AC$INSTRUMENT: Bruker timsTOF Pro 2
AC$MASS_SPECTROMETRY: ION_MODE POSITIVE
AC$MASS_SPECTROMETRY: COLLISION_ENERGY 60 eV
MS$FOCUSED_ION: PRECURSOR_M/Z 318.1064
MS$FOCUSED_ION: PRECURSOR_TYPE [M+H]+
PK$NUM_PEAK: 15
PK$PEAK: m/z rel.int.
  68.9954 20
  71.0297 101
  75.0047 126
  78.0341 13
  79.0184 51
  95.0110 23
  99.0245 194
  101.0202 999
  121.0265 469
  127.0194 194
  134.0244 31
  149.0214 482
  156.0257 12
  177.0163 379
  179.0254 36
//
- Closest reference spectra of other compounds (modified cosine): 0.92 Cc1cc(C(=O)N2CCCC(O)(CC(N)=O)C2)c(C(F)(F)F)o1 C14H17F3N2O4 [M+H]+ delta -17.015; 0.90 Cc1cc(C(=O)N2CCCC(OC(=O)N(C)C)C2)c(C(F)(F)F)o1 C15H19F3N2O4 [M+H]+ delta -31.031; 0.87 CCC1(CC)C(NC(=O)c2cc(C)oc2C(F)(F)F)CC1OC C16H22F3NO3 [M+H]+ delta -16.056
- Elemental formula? C13H14F3N3O3
- SMILES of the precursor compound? CC(=O)NC(C)(C)c1noc(-c2cc(C)oc2C(F)(F)F)n1
